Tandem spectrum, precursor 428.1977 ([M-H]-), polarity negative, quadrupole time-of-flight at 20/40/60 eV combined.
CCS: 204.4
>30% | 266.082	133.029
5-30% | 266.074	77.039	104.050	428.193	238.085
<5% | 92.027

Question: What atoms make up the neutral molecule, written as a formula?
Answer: C26H27N3O3
Question: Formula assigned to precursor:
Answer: C26H26N3O3-
Question: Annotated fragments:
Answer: 266.082 C16H12NO3-; 133.029 C8H5O2-; 77.039 C6H5-
Question: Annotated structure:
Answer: O=C(NCc1ccccc1)c1cccc(OCC(=O)N2CCN(c3ccccc3)CC2)c1
